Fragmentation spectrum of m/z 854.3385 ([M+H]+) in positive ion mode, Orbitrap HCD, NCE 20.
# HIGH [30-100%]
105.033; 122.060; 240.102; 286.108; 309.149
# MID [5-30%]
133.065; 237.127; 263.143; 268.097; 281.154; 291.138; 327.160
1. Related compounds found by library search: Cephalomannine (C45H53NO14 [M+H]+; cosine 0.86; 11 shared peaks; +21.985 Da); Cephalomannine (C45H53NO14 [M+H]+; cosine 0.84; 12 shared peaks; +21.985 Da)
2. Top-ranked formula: C47H51NO14
3. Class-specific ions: 105.033 = benzoyl
4. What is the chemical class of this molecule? Lipids and lipid-like molecules > Prenol lipids > Diterpenoids
5. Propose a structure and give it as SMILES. CC12C(=O)C(OC(C)=O)C3=C(C)C(OC(=O)C(O)C(NC(=O)c4ccccc4)c4ccccc4)CC(O)(C(OC(=O)c4ccccc4)C1C1(OC(C)=O)COC1CC2O)C3(C)C
6. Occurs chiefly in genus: Taxus
